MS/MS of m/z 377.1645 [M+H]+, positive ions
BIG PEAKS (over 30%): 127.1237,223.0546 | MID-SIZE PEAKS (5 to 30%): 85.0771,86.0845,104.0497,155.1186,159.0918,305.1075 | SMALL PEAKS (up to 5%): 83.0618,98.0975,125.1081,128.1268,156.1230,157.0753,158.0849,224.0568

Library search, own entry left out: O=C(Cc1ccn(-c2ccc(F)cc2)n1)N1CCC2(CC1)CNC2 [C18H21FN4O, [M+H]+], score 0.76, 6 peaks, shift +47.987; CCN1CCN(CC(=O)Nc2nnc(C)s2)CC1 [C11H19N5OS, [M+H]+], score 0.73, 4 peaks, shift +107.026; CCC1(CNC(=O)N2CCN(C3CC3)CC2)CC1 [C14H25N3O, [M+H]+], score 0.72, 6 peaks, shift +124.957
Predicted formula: C18H24N4O3S
Can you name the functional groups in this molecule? alcohol, tertiary amine, sulfonamide, benzene ring, piperazine, pyrimidine
Proposed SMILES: CCC(CO)N1CCN(S(=O)(=O)c2cnc(-c3ccccc3)nc2)CC1
Instrument: Bruker timsTOF Pro 2
Which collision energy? 40 eV
CCS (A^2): 196.6
